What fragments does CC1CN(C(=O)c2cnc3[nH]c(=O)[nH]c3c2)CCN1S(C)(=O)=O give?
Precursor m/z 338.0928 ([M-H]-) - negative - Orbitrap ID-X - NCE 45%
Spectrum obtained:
120.0119 ... 27
134.0355 ... 49
203.0568 ... 74
217.0724 ... 114
244.0832 ... 29
258.0989 ... 1000
260.1146 ... 61
338.0924 ... 183
